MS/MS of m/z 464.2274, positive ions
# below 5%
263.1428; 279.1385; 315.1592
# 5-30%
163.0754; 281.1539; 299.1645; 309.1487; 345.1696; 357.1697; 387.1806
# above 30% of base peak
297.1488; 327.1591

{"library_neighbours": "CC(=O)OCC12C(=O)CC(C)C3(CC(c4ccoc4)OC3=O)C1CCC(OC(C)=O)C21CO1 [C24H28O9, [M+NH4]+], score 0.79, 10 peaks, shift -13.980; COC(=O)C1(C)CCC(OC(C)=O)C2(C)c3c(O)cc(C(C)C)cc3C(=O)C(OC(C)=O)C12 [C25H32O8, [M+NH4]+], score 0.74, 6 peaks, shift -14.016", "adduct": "[M+NH4]+", "neutral_mass": "446.1941", "candidate_formulas": "C24H30O8 (-1.1 ppm), C17H33ClF2N4O3S (+1.3 ppm), C15H32F2N6O3S2 (-2.2 ppm); 91 CHNOPSFCl formulas within 5 ppm", "formula": "C24H30O8", "precursor_ion": "C24H34NO8+", "fragments": "327.1591 C20H23O4+, 309.1487 C20H21O3+, 297.1488 C19H21O3+", "class": "Dicarboxylic acids and derivatives", "smiles": "CC(=O)OCC12C(=O)CC(C)C3(CC(c4ccoc4)OC3OC(C)=O)C1CCCC21CO1", "name": "Gnaphalidin", "reported_from": "Teucrium gnaphalodes", "instrument": "Orbitrap ID-X", "collision_energy": "NCE 15"}
